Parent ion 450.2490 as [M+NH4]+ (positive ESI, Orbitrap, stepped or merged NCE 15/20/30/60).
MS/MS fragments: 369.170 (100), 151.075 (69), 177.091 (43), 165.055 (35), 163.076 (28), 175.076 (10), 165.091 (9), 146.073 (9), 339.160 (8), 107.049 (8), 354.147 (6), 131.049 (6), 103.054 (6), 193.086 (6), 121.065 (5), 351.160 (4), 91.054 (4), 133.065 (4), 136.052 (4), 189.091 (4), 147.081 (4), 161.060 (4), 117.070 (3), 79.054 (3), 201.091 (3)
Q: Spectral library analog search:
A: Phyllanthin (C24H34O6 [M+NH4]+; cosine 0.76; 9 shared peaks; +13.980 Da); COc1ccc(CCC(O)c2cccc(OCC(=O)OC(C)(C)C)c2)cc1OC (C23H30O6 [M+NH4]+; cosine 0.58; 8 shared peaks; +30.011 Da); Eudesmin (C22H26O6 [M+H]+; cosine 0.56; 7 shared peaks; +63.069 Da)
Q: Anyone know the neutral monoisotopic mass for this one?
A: 432.2148
Q: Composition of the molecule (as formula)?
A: C24H32O7
Q: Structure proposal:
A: COCC(Cc1ccc(OC)c(OC)c1)C(COC)Cc1cc(OC)c2c(c1)OCO2
Q: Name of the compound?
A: Niranthin
